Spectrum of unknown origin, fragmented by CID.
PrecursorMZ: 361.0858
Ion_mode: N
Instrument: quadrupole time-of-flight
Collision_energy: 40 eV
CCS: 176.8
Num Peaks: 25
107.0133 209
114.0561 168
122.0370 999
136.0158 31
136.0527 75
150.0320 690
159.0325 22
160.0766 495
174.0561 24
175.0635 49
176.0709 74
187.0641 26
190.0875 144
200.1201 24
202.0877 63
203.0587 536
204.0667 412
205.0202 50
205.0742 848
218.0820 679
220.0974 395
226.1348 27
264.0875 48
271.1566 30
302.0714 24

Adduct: [M-H]-
Formula: C17H18N2O5S
Smiles: COc1cc(C(=O)N2CCCC2C(=O)O)ccc1OCc1cscn1
